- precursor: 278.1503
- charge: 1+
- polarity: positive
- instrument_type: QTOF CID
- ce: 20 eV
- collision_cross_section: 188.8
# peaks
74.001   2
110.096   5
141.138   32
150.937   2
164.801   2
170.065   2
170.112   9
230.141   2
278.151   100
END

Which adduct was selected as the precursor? [M+H]+. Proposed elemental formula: C14H19N3O3. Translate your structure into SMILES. COc1cc(=O)[nH]cc1C(=O)NC12CCCC1NCC2. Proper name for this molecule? 4-methoxy-N-{octahydrocyclopenta[b]pyrrol-3a-yl}-6-oxo-1,6-dihydropyridine-3-carboxamide.
